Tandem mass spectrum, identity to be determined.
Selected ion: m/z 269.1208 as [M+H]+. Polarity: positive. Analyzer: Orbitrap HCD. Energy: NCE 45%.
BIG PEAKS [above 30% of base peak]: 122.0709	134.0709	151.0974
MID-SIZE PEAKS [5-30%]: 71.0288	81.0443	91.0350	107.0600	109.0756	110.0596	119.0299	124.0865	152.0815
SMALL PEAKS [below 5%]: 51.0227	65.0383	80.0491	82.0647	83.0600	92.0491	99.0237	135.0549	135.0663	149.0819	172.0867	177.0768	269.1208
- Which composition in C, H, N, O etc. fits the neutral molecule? C12H14F2N4O
- Best-matching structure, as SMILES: Nc1ncc2c(n1)CCN(C(=O)C1CC1C(F)F)C2
